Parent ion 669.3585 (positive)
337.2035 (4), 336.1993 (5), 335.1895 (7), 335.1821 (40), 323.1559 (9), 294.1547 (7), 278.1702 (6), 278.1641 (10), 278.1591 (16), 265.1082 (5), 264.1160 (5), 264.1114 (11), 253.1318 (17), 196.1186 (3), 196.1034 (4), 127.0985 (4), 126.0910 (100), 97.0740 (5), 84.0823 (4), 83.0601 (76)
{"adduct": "[2M+H]+", "formula": "C15H22N6O3", "precursor_ion": "C30H45N12O6+", "smiles": "n1onc(C)c1C(=O)NCC1OCCN(CC)C1c1cncn1C", "instrument": "Bruker timsTOF Pro 2", "collision_energy": "60 eV", "ccs": "246.4"}
